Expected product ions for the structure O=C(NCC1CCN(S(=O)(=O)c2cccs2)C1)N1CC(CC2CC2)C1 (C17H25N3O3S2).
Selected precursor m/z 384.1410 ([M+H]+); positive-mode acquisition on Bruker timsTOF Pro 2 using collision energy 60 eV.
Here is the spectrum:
INTENSE (over 30%)	67.0550, 77.0393, 95.0858, 98.9903, 146.9573
MODERATE (5 to 30%)	65.0394, 79.0549, 80.0502, 80.0619, 81.0705, 82.0655, 82.9959, 91.0547, 93.0702, 112.1122, 125.0713
